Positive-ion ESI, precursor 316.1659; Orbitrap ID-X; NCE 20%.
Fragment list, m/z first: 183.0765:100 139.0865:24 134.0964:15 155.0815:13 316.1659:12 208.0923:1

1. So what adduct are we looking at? [M+H]+
2. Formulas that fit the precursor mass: C9H23ClFN7O2 (+0.1 ppm), C8H23FN7O3P (+0.7 ppm), C17H21N3O3 (+1.1 ppm), C14H25ClF3NO (+3.0 ppm), C14H28ClF2NS (-4.1 ppm); 17 CHNOPSFCl formulas within 5 ppm
3. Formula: C17H21N3O3
4. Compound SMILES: CC1Cc2ccccc2N1C(=O)CCCN1C(=O)CN(C)C1=O
